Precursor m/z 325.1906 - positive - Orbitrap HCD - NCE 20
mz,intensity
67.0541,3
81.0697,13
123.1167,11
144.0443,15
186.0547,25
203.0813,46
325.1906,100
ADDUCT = [M+H]+
FORMULA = C20H24N2O2
FRAGMENTS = 203.0813 C11H11N2O2+; 186.0547 C11H8NO2+; 144.0443 C9H6NO+
SMILES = Cc1onc(-c2ccccc2)c1C(=O)NC(C)C1CC2CCC1C2
